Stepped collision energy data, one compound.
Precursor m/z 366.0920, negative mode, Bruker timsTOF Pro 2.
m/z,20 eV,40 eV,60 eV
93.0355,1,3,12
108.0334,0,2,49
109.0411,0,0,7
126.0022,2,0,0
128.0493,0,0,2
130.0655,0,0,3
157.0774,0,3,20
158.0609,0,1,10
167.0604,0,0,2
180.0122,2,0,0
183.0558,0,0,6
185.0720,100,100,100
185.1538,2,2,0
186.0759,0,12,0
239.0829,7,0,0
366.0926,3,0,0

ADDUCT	[M-H]-
FRAGMENTS	185.0720 C11H9N2O-; 157.0774 C10H9N2-; 108.0334 C5H4N2O-; 93.0355 C6H5O-
FORMULA	C19H17N3O3S
SMILES	O=C(CCNC(=O)c1cccs1)Nc1cccnc1Oc1ccccc1
